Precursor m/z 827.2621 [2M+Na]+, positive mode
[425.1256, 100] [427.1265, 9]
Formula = C19H22N4O4S
Fragments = 425.1256 C19H22N4NaO4S+
Instrument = Bruker timsTOF Pro 2
Collision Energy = 20/40/60 eV combined
Ccs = 271.6
